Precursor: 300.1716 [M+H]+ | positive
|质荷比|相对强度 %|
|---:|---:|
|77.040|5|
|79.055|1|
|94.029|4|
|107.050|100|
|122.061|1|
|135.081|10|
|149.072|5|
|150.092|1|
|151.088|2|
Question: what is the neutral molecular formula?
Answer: C17H21N3O2
Question: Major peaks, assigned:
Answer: 149.072 C8H9N2O+; 135.081 C9H11O+; 107.050 C7H7O+; 77.040 C6H5+
Question: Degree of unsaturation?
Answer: 9
Question: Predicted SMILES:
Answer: CCOc1ccc(CNC(=O)c2cnc(CC)nc2C)cc1
Question: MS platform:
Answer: Bruker timsTOF Pro 2
Question: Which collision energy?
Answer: 40 eV
Question: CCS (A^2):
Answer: 181.5
